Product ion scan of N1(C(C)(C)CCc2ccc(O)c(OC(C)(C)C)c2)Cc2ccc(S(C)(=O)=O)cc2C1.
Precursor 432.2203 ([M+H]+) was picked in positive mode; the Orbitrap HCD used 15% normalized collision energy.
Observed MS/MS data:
119.086; 3 C9H11+ / 123.044; 46 C7H7O2+ / 179.107; 21 C11H15O2+ / 198.059; 100 C9H12NO2S+ / 432.221; 42 C24H34NO4S+
